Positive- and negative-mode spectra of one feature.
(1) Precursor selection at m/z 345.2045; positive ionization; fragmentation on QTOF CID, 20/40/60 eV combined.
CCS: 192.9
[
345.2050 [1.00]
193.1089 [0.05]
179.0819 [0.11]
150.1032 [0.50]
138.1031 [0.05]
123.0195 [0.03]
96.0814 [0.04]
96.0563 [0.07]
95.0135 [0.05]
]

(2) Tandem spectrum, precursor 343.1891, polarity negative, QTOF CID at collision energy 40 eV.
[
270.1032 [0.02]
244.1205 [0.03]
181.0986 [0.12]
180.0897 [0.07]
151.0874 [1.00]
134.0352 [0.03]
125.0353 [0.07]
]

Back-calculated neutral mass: 344.1972 from 345.2045 as [M+H]+, 344.1964 from 343.1891 as [M-H]-.
Formula	C17H24N6O2
Fragments	from the [M+H]+ precursor, 193.1089 C9H13N4O+; 179.0819 C9H11N2O2+; 150.1032 C8H12N3+; 138.1031 C7H12N3+; 96.0563 C4H6N3+
Smiles	CCCCn1nc(C(=O)NCc2nnc3n2CCCCC3)ccc1=O
